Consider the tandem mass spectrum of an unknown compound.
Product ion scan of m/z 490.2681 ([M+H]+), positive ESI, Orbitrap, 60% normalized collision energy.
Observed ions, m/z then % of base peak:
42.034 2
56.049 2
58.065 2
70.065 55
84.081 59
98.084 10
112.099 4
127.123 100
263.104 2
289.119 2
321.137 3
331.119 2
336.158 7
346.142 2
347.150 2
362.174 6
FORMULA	C25H31N9O2
SMILES	COc1nn(C)cc1Nc1nccc(-c2c[nH]c3c(NC(=O)C(C)N4CCN(C)CC4)cccc23)n1
NAME	golidocitinib
